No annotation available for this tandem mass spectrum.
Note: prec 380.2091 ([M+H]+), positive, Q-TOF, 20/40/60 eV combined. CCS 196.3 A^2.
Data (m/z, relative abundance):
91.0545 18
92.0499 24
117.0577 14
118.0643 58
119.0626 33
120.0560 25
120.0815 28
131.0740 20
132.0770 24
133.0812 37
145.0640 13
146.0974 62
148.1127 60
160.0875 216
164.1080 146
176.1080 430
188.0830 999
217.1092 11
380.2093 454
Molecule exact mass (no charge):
379.2008
Composition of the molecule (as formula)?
C21H25N5O2
Inferred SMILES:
Cc1nc2c(cc1C(=O)NCc1ccccc1N1CCOCC1)c(C)nn2C
